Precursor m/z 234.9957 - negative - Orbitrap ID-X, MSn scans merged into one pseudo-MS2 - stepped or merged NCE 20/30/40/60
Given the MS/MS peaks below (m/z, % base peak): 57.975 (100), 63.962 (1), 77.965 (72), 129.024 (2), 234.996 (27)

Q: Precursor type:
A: [M-H]-
Q: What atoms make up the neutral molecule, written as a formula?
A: C5H8N4O3S2
Q: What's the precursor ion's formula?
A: C5H7N4O3S2-
Q: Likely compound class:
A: Organoheterocyclic compounds > Azoles > Thiadiazoles
Q: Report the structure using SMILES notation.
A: CC(=O)N=c1sc(S(N)(=O)=O)nn1C
Q: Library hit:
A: methazolamide
